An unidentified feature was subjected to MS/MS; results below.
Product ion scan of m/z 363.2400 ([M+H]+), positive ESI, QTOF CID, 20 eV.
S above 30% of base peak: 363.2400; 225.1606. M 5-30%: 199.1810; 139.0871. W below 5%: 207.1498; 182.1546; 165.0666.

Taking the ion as [M+H]+, the neutral mass is 363.2400 - 1.0073 = 362.2327 Da.
22 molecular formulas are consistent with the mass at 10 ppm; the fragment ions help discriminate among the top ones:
C12H30N10OS +0.7 ppm, 100%
C19H30N4O3 +2.6 ppm, 100%
C15H26N10O +10.0 ppm, 100%
Peak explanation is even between C19H30N4O3 and C15H26N10O. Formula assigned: C19H30N4O3 (+2.6 ppm, RDBE 7).
How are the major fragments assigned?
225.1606 C12H21N2O2+, loss of C7H10N2O
199.1810 C11H23N2O+, loss of C8H8N2O2
165.0666 C8H9N2O2+, loss of C11H22N2O
139.0871 C7H11N2O+, loss of C12H20N2O2
Identification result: 3-(1-ethyl-2-oxo-1,2-dihydropyridin-3-yl)-1-[1-(2-hydroxycyclohexyl)piperidin-4-yl]urea (C19H30N4O3) with SMILES CCn1cccc(NC(=O)NC2CCN(C3CCCCC3O)CC2)c1=O.
